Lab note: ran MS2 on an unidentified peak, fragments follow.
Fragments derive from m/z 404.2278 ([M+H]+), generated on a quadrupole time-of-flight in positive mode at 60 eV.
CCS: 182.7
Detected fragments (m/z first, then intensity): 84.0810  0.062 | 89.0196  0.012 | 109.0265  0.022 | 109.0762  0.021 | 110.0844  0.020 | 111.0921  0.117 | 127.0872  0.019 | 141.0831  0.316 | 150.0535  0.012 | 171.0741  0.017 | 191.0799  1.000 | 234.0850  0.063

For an [M+H]+ ion, the uncharged species has mass 404.2278 - 1.0073 = 403.2205 Da.
formula_candidates=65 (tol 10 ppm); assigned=C18H28F3N5O2; error=+2.5 ppm; rdbe=6
Taking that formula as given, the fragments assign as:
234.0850 C9H11F3N3O+, loss of C9H18N2O
191.0799 C8H10F3N2+, loss of C10H19N3O2
111.0921 C6H11N2+, loss of C12H18F3N3O2
84.0810 C5H10N+, loss of C13H19F3N4O2; tetrahydropyridinium (piperidine type)
Identification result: 1-[1-(2-methylpropanoyl)piperidin-4-yl]-3-[2,2,2-trifluoro-1-(1,3,5-trimethyl-1H-pyrazol-4-yl)ethyl]urea (C18H28F3N5O2) with SMILES Cc1nn(C)c(C)c1C(NC(=O)NC1CCN(C(=O)C(C)C)CC1)C(F)(F)F.
